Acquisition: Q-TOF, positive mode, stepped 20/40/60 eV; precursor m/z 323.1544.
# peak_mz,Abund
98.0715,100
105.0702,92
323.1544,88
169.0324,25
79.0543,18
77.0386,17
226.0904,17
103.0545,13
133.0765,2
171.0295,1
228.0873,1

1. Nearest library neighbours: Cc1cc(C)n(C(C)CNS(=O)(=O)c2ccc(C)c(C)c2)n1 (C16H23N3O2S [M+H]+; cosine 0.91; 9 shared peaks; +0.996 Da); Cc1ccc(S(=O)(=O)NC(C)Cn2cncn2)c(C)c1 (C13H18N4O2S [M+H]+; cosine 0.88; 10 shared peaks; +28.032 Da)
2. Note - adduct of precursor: [M+H]+
3. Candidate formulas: C15H22N4O2S (+2.4 ppm), C14H24ClF5 (-4.8 ppm), C14H26O6S (+6.6 ppm), C13H21F3N4S (+10.0 ppm); 39 CHNOPSFCl formulas within 10 ppm
4. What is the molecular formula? C15H22N4O2S
5. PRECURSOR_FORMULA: C15H23N4O2S+
6. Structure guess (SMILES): Cc1nc(C)n(C(C)CNS(=O)(=O)c2ccc(C)c(C)c2)n1
